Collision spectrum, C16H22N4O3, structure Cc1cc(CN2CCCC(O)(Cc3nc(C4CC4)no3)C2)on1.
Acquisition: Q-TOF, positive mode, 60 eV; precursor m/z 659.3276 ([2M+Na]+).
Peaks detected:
{"ions": [
  {"mz": 341.1589, "intensity": 100},
  {"mz": 217.0960, "intensity": 89},
  {"mz": 147.0548, "intensity": 10},
  {"mz": 259.1064, "intensity": 10}
]}
Ion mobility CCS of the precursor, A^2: 239.2
